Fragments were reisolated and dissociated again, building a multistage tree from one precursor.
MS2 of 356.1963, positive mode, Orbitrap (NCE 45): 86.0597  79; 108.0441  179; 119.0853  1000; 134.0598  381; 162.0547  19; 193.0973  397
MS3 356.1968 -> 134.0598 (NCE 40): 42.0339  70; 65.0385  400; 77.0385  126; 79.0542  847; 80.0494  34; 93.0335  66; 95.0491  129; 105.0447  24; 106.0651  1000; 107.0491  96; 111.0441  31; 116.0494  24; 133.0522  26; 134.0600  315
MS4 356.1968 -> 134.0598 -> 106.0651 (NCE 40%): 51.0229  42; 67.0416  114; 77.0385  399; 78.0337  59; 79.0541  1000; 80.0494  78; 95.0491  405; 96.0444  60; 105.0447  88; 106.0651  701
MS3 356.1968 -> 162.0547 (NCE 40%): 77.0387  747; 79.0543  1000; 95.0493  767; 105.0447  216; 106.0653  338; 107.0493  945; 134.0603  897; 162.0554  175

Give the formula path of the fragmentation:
C20H26N3O3+ -(C12H18N2O2)-> C8H8NO+ -(CO)-> C7H8N+
C20H26N3O3+ -(C11H18N2O)-> C9H8NO2+
Which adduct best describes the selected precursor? [M+NH4]+. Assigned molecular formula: C20H22N2O3. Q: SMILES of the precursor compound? c1cccc2c1N(C(=O)Cc1cc(C)ccc1C)CC(C(=O)NC)O2.
